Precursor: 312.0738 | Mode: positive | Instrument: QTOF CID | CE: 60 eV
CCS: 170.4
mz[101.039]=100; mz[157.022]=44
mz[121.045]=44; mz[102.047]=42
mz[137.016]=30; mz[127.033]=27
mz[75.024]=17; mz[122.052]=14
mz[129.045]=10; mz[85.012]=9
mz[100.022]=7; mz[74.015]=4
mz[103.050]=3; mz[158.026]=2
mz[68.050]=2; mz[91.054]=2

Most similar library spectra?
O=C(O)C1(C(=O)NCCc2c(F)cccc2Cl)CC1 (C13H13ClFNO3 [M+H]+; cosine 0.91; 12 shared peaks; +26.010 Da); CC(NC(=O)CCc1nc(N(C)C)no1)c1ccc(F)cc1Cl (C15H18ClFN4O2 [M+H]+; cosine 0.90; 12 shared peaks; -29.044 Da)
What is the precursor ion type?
[M+H]+
Neutral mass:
311.0659
Possible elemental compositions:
C11H18FNO4S2 (+1.3 ppm), C14H15ClFN3S (+1.9 ppm), C9H7F2N9O2 (-8.2 ppm); 59 CHNOPSFCl formulas within 10 ppm
Which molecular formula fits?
C14H15ClFN3S
Label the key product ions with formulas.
157.022 C8H7ClF+; 137.016 C8H6Cl+; 127.033 C5H7N2S+; 121.045 C8H6F+; 101.039 C8H5+; 75.024 C6H3+
Assigned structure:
CC(NCc1nnc(C2CC2)s1)c1c(F)cccc1Cl
